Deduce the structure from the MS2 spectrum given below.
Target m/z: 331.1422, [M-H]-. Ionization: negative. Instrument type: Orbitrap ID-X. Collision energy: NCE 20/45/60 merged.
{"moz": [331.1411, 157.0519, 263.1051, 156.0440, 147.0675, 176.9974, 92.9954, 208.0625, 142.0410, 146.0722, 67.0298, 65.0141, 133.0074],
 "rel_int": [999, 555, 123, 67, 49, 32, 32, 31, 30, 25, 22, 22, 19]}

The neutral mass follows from [M-H]- as 331.1422 + 1.0073 = 332.1495 Da.
Of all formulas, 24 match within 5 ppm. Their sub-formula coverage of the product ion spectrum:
C17H16N8 -1.0 ppm, 92%
C16H20N4O4 +3.1 ppm, 77%
C12H25FO9 +3.7 ppm, 62%
C14H17FN8O -4.4 ppm, 80%
Formula C17H16N8 matches the most product ion signal (-1.0 ppm, 14 rings plus double bonds).
Product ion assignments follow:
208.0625 C11H6N5-, loss of C6H9N3
157.0519 C8H5N4-, loss of C9H10N4
156.0440 C8H4N4-, loss of C9H11N4
Possible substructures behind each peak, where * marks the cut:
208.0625 *c1ccnc(Nc2ccc3nc[nH]c3c2)n1
Can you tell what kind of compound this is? Benzimidazoles
The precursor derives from 2-N-(1H-benzimidazol-5-yl)-4-N-(3-cyclopropyl-1H-pyrazol-5-yl)pyrimidine-2,4-diamine (C17H16N8), SMILES c1cc(Nc2cc(C3CC3)[nH]n2)nc(Nc2ccc3nc[nH]c3c2)n1.
